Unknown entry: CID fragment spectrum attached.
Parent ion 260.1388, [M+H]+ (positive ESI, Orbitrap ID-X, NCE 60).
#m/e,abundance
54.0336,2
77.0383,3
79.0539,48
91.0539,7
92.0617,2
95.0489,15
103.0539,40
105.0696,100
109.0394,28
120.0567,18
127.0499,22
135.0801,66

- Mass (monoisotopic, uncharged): 259.1321
- Parent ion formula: C14H18N3O2+
- What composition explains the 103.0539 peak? C8H7+
- Precursor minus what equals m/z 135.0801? C5H7N3O
- Do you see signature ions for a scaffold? 91.0539 = benzyl/tropylium; 77.0383 = phenyl
- Empirical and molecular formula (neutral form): C14H17N3O2
- What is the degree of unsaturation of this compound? 8
- What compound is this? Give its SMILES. COc1ccc(C(C)NC(=O)c2ccn(C)n2)cc1
